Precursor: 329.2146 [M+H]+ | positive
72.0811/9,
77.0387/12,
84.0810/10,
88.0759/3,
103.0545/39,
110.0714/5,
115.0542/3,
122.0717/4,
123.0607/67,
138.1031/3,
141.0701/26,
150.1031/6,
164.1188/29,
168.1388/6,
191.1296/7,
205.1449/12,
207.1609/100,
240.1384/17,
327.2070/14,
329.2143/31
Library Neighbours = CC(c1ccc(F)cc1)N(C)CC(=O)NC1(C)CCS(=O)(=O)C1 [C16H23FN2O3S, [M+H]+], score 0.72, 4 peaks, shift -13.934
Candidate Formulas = C10H28N6O6 (+0.9 ppm), C19H25FN4 (+3.0 ppm), C13H27F3N4O2 (-3.9 ppm), C14H31F2N2O2P (-5.5 ppm), C16H31F3OS (+7.8 ppm); 19 CHNOPSFCl formulas within 10 ppm
Formula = C19H25FN4
Rdbe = 9
Smiles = CC(c1ccc(F)cc1)N1CCN(c2cc(C3(C)CC3)n[nH]2)CC1
Instrument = Bruker timsTOF Pro 2
Collision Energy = stepped 20/40/60 eV
Ccs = 182.6
